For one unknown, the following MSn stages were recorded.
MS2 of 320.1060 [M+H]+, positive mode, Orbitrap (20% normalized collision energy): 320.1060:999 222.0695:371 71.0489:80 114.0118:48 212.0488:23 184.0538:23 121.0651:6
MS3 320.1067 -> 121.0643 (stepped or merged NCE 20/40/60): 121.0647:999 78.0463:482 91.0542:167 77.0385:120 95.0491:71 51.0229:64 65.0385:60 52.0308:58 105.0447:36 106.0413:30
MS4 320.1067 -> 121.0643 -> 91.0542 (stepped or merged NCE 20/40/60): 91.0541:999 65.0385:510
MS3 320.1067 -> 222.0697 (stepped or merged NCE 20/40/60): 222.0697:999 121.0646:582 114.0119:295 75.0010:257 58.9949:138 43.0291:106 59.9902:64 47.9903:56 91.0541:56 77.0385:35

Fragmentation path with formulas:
C15H18N3O3S+ -(C7H9N3O2S)-> C8H9O+ -(CH2O)-> C7H7+
C15H18N3O3S+ -(C5H6O2)-> C10H12N3OS+
1. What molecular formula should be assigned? C15H17N3O3S
2. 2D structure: COc1ccc(Cc2nnc(NC(=O)C3CCCO3)s2)cc1
